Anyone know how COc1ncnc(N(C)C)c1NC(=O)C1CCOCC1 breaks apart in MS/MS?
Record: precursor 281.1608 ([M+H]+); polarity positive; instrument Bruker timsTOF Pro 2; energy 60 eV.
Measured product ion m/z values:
- major, above 30% of base peak: 125.059	139.063	154.086
- moderate, 5-30%: 97.064 [C6H9O+]	96.056 [C4H6N3+]	153.078 [C6H9N4O+]	81.045 [C4H5N2+]	111.043 [C6H7O2+]	165.078 [C7H9N4O+]	151.062 [C6H7N4O+]	94.041 [C4H4N3+]	110.072 [C5H8N3+]	112.051	124.051 [C5H6N3O+]	109.064
Ion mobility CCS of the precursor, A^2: 165.9
